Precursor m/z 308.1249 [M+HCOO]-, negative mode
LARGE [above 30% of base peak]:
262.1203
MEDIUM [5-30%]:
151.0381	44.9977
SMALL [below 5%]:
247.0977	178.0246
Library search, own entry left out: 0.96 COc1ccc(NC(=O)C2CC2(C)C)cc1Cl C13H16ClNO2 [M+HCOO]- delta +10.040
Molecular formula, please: C13H17N3O3
Fragment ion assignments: 178.0246 C7H4N3O3-; 151.0381 C6H5N3O2-
Write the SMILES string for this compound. COc1ncc(NC(=O)C2CC2(C)C)cc1C(N)=O
MS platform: Orbitrap ID-X
Which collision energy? merged NCE 15/20/60
